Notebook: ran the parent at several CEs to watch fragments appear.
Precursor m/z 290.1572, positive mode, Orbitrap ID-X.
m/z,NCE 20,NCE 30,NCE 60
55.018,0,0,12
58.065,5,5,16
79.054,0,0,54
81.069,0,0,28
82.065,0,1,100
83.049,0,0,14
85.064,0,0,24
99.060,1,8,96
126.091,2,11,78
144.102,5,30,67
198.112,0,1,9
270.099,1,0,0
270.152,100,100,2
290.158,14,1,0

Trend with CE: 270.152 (C14H21FNO3+) dominant early, 82.065 (C5H8N+) dominant late.
In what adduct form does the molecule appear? [M+H]+
Assigned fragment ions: 270.152 C14H21FNO3+; 144.102 C7H14NO2+; 126.091 C7H12NO+; 99.060 C6H8F+; 85.064 C5H9O+; 83.049 C5H7O+; 82.065 C5H8N+; 81.069 C6H9+
So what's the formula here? C14H21F2NO3
Which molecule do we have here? 2-[1-(4,4-difluorocyclohexanecarbonyl)piperidin-4-yl]acetic acid
Predicted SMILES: FC1(F)CCC(C(=O)N2CCC(CC(=O)O)CC2)CC1
